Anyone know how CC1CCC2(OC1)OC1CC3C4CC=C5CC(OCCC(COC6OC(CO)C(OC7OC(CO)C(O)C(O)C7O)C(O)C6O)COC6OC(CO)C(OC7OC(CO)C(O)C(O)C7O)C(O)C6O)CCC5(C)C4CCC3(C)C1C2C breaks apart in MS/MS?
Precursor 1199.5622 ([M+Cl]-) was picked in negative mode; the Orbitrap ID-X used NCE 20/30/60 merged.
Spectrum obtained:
strong (>30%): 71.013 89.024 113.024 119.034
